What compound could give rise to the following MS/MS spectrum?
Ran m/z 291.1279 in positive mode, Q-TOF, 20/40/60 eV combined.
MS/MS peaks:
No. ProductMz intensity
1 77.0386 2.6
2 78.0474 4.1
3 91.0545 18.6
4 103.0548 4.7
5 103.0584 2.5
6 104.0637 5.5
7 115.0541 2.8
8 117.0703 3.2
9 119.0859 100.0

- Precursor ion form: [M+H]+
- Neutral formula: C14H18N4OS
- Identify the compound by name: 2-(3-{[(2,5-dimethylphenyl)methyl]sulfanyl}-5-methyl-4H-1,2,4-triazol-4-yl)acetamide
- What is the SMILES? Cc1ccc(C)c(CSc2nnc(C)n2CC(N)=O)c1
